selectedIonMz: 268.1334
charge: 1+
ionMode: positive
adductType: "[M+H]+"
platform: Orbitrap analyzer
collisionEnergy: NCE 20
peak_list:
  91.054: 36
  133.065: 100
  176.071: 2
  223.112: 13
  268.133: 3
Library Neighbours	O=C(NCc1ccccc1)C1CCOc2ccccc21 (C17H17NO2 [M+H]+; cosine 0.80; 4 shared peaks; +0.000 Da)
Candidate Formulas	C9H19ClFN5O (-0.3 ppm), C17H17NO2 (+0.7 ppm), C10H17N7S (-1.8 ppm), C12H20F3NS (-2.7 ppm), C12H18ClN5 (+3.9 ppm); 10 CHNOPSFCl formulas within 5 ppm
Formula	C17H17NO2
Fragments	223.112 C16H15O+, 133.065 C9H9O+, 91.054 C7H7+
Groups	amide; benzene ring
Smiles	O=C(NCc1ccccc1)C1OCCc2ccccc21
Name	N-benzyl-3,4-dihydro-1H-isochromene-1-carboxamide
